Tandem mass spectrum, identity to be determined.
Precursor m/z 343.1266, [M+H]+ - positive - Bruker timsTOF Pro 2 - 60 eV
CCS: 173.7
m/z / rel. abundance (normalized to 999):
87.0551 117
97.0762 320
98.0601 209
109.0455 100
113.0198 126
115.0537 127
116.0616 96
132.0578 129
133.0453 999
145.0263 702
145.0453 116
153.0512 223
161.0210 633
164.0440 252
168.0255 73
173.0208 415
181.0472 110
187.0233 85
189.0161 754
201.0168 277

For [M+H]+ the neutral molecule weighs 343.1266 - 1.0073 = 342.1193.
Accurate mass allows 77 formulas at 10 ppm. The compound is C16H17F3N2O3 (+0.6 ppm, 8 rings plus double bonds).
Fragment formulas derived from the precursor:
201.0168 C9H4F3O2+, loss of C7H14N2O
189.0161 C8H4F3O2+, loss of C8H14N2O
173.0208 C8H4F3O+, loss of C8H14N2O2
161.0210 C7H4F3O+, loss of C9H14N2O2
153.0512 C9H7F2+, loss of C7H11FN2O3
145.0263 C7H4F3+, loss of C9H14N2O3
97.0762 C5H9N2+, loss of C11H9F3O3
The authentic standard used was 1-[2-(prop-2-en-1-yloxy)-5-(trifluoromethyl)benzoyl]-1,4-diazepan-5-one, C16H17F3N2O3, SMILES C(F)(F)(F)c1ccc(OCC=C)c(C(=O)N2CCNC(=O)CC2)c1.
